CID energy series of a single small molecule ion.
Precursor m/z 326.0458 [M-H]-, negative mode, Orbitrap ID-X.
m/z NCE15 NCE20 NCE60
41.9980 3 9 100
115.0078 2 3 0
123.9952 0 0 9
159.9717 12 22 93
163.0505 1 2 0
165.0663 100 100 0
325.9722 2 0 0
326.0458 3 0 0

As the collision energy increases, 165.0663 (C8H9N2O2-) gives way to 41.9980 (CNO-) as the dominant ion.
Fragments	165.0663 C8H9N2O2-, 41.9980 CNO-
Formula	C14H15Cl2N3O2
Smiles	Clc1cc(NC(=O)NCC(O)c2cccn2C)ccc1Cl
